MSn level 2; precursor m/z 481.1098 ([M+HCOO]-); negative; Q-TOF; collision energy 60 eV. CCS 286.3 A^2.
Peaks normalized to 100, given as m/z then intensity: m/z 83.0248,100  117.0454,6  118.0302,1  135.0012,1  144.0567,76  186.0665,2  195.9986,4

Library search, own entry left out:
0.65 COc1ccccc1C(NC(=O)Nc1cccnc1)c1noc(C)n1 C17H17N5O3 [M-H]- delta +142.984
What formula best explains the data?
C20H19ClF2N4O3
Molecular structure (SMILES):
COc1ccccc1C(NC(=O)NC(c1cccc(Cl)c1)C(F)F)c1noc(C)n1
Record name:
1-[1-(3-chlorophenyl)-2,2-difluoroethyl]-3-[(2-methoxyphenyl)(5-methyl-1,2,4-oxadiazol-3-yl)methyl]urea
